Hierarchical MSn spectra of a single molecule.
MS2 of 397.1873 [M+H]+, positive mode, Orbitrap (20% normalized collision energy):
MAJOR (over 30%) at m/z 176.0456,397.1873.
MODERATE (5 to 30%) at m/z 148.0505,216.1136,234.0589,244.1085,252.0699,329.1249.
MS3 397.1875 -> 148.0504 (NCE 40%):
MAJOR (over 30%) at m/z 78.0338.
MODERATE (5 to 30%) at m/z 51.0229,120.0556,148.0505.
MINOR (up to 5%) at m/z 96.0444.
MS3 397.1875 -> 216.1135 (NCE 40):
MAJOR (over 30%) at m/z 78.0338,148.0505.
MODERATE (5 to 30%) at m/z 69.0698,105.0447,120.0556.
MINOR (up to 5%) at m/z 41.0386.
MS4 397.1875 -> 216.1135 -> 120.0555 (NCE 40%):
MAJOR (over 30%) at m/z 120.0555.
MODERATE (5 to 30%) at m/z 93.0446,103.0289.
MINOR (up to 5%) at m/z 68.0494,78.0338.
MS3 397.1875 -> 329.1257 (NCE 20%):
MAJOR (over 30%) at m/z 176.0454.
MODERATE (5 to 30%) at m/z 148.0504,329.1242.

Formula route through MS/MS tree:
C21H25N4O4+ -(C14H19NO3)-> C7H6N3O+
C21H25N4O4+ -(C9H11NO3)-> C12H14N3O+ -(C6H8O)-> C6H6N3+
C21H25N4O4+ -(C5H8)-> C16H17N4O4+
What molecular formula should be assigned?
C21H24N4O4
Structure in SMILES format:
COc1ccc(OC)c(NC(=O)Cn2c(=O)n(C3CCCC3)c3ncccc32)c1
Title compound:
2-{3-CYCLOPENTYL-2-OXO-1H,2H,3H-IMIDAZO[4,5-B]PYRIDIN-1-YL}-N-(2,5-DIMETHOXYPHENYL)ACETAMIDE
